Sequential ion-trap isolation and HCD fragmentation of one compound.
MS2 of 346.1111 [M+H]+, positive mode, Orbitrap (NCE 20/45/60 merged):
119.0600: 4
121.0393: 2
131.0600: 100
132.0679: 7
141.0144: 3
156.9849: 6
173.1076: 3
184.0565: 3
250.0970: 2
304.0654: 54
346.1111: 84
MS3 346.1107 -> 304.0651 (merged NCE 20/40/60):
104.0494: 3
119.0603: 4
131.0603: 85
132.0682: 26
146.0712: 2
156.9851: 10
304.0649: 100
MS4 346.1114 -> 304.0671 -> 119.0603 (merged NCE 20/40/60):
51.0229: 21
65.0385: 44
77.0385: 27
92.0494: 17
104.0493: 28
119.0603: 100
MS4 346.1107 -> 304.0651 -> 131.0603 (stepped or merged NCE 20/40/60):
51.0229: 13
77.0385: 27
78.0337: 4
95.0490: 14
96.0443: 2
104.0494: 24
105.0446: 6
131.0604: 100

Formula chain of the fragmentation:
C18H18ClFN3O+ -(C3H6)-> C15H12ClFN3O+ -(C8H5ClFNO)-> C7H7N2+
C18H18ClFN3O+ -(C3H6)-> C15H12ClFN3O+ -(C7H5ClFNO)-> C8H7N2+
Proposed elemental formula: C18H17ClFN3O
Compound: 2-CHLORO-6-FLUORO-N-{[1-(PROPAN-2-YL)-1H-1,3-BENZODIAZOL-5-YL]METHYL}BENZAMIDE
Structure, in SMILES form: CC(C)n1cnc2cc(CNC(=O)c3c(F)cccc3Cl)ccc21
